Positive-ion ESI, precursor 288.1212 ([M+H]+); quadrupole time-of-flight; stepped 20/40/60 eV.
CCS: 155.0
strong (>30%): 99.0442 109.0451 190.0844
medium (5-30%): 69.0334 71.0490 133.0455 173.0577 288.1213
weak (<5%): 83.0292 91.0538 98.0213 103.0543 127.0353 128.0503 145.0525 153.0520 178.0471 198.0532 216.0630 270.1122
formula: C14H16F3NO2
smiles: O=C(NC(Cc1ccccc1)C(F)(F)F)C1CCOC1
